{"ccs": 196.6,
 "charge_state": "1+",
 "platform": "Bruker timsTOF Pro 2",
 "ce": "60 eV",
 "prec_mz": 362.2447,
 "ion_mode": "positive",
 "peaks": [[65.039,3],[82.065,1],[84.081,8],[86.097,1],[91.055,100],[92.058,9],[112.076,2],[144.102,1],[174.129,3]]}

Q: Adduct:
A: [M+H]+
Q: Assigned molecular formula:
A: C20H31N3O3
Q: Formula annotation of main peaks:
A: 174.129 C12H16N+, 91.055 C7H7+, 84.081 C5H10N+
Q: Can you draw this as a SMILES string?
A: COCC(=O)NC(C(=O)NC1CCCN(Cc2ccccc2)C1)C(C)C
Q: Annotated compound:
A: (2S)-N-(1-benzylpiperidin-3-yl)-2-(2-methoxyacetamido)-3-methylbutanamide
